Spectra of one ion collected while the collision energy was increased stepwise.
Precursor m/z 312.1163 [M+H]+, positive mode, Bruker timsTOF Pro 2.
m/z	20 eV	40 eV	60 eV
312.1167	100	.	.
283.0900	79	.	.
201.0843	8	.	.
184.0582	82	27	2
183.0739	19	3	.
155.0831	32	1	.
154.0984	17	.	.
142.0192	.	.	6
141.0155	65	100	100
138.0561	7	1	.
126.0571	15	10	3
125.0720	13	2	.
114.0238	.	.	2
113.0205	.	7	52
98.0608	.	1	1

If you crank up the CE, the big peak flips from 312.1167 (C14H16F2N3O3+) to 141.0155 (C7H3F2O+).
- Assigned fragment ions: 283.0900 C13H13F2N2O3+; 184.0582 C9H8F2NO+; 183.0739 C9H9F2N2+; 141.0155 C7H3F2O+; 113.0205 C6H3F2+
- Which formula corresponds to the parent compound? C14H15F2N3O3
- Elucidated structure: O=C1CC(C(=O)NCCNC(=O)c2ccc(F)cc2F)CN1
- State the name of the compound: 2,4-difluoro-N-{2-[(5-oxopyrrolidin-3-yl)formamido]ethyl}benzamide
